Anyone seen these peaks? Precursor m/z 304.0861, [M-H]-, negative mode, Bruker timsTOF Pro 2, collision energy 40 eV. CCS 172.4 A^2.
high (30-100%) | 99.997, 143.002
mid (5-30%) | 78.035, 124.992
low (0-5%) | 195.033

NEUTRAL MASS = 305.0931
FORMULA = C15H16ClN3O2
SMILES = O=C(NC1CCCOC1c1ccncc1)c1cc(Cl)c[nH]1
NAME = 4-chloro-N-[(2R,3S)-2-(pyridin-4-yl)oxan-3-yl]-1H-pyrrole-2-carboxamide
